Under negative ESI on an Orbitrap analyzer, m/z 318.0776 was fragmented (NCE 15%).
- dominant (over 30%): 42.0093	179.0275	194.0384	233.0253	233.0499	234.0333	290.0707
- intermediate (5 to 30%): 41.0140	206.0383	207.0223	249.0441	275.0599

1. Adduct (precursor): [M-H]-
2. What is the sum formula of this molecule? C12H13N7O2S
3. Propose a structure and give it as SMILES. Cc1noc(CNC(=O)c2c(-n3cnnn3)sc(C)c2C)n1
